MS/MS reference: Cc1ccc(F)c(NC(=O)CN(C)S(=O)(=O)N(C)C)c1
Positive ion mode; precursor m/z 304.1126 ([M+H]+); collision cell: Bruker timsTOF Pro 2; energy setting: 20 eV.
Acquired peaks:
108.012	61	C2H6NO2S+
124.057	85	C7H7FN+
138.072	45	C8H9FN+
147.093	26
151.055	374
152.053	43
167.099	25	C9H12FN2+
231.061	753	C9H12FN2O2S+
259.056	999	C10H12FN2O3S+
CCS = 165.1
